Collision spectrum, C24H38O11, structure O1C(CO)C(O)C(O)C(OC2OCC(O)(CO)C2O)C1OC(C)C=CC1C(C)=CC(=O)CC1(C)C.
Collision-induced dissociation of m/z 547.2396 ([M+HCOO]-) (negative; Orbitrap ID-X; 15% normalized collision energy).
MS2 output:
89.024: 92 C3H5O3-
131.035: 52 C5H7O4-
149.045: 775 C5H9O5-
161.045: 62 C6H9O5-
191.056: 141 C7H11O6-
233.066: 485 C9H13O7-
293.086: 999 C11H17O9-
311.097: 901 C11H19O10-
